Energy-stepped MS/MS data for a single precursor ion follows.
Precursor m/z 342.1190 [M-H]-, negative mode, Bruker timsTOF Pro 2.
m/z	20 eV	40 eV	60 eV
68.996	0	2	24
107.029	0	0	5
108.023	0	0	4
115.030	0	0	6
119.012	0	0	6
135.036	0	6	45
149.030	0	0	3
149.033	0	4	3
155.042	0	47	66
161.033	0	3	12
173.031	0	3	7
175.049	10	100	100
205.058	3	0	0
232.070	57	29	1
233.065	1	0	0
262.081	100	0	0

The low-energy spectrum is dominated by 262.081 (C10H11F3N3O2-), the high-energy spectrum by 175.049 (C7H6F3N2-).
fragments	262.081 C10H11F3N3O2-; 232.070 C9H9F3N3O-; 175.049 C7H6F3N2-; 161.033 C6H4F3N2-; 155.042 C7H5F2N2-; 68.996 CF3-
formula	C14H16F3N5O2
smiles	N(C)(Cc1c[nH]cn1)C(=O)Cn1nc(C(F)(F)F)c2c1CCOC2
